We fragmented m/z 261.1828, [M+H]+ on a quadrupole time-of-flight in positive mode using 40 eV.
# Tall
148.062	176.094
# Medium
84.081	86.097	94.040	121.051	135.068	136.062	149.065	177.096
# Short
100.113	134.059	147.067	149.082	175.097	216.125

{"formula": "C13H20N6", "smiles": "CCN1CCCN(c2nccn3cnnc23)C(C)C1"}
